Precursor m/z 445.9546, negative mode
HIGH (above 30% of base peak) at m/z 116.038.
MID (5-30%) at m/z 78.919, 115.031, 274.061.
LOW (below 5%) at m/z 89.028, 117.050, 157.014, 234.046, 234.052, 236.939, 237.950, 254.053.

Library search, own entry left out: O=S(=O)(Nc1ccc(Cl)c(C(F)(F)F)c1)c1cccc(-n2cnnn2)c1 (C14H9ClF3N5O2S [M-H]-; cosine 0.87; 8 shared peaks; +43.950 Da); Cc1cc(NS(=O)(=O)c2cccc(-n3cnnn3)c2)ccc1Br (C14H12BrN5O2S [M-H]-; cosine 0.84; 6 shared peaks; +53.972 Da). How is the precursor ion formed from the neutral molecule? [M-H]-. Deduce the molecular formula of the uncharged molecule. C14H9BrF3N5O2S. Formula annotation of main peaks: 78.919 Br-. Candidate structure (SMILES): O=S(=O)(Nc1ccc(Br)c(C(F)(F)F)c1)c1cccc(-n2cnnn2)c1. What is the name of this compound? N-[4-bromo-3-(trifluoromethyl)phenyl]-3-(1H-1,2,3,4-tetrazol-1-yl)benzene-1-sulfonamide. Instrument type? Bruker timsTOF Pro 2. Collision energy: 60 eV. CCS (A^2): 182.2.
